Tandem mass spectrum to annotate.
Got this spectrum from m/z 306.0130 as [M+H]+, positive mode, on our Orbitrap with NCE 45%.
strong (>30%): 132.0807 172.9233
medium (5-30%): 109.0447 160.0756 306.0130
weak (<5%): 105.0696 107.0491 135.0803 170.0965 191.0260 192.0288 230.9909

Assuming [M+H]+, subtracting the adduct gives 306.0130 - 1.0073 = 305.0057 Da for the neutral.
The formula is C14H12BrNO2 (+1.9 ppm, RDBE 9).
With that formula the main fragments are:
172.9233 C5H2BrO2+, loss of C9H11N
160.0756 C10H10NO+, loss of C4H3BrO
132.0807 C9H10N+, loss of C5H3BrO2
105.0696 C8H9+, loss of C6H4BrNO2
Fragment-to-structure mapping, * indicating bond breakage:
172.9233 *C(=O)c1ccc(Br)o1
160.0756 *C(=O)Nc1ccc2c(c1)CCC2
132.0807 *Nc1ccc2c(c1)CCC2
Everything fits O=C(Nc1ccc2c(c1)CCC2)c1ccc(Br)o1, a C14H12BrNO2 molecule.
